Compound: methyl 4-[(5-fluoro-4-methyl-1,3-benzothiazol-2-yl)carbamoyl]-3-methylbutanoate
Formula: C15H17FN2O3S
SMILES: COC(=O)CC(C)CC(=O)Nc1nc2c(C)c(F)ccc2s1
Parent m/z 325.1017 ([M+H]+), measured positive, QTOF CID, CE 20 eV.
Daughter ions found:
```
73.0652,0.035 [C4H9O+]
115.0762,0.396 [C6H11O2+]
143.0711,0.903 [C7H11O3+]
183.0394,1.000 [C8H8FN2S+]
185.0353,0.052
293.0762,0.299 [C14H14FN2O2S+]
325.1023,0.376 [C15H18FN2O3S+]
```
